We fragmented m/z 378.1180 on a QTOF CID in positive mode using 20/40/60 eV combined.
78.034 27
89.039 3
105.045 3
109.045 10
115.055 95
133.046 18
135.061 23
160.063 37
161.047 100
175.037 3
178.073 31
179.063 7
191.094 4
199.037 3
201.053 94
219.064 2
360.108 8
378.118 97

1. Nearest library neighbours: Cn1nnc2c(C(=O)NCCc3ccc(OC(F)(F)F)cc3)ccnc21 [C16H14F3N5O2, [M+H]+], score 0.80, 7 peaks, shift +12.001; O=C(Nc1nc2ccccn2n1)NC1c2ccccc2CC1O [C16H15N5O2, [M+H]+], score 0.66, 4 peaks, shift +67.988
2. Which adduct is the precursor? [M+H]+
3. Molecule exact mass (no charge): 377.1100
4. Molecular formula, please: C17H14F3N5O2
5. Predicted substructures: amide, benzene ring, pyridine, trifluoromethyl
6. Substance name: 3-methyl-N-{1-[4-(trifluoromethoxy)phenyl]cyclopropyl}-3H-[1,2,3]triazolo[4,5-b]pyridine-7-carboxamide
7. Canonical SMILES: c1(C(=O)NC2(c3ccc(OC(F)(F)F)cc3)CC2)ccnc2c1nnn2C
